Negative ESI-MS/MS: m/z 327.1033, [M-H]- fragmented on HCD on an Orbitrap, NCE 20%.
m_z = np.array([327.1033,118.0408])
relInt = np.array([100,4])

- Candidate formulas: C15H16N6OS (-0.2 ppm), C11H21FN2O6S (+0.4 ppm), C20H18F2S (+2.6 ppm), C9H19Cl2FN8 (+3.7 ppm); 32 CHNOPSFCl formulas within 5 ppm
- Identify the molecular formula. C15H16N6OS
- MS2 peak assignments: 118.0408 C6H4N3-
- Annotated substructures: amide, pyridine, piperidine, imidazole, thiazole
- Propose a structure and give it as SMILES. O=C(NC1CCN(c2nccs2)CC1)c1ccc2[nH]cnc2n1
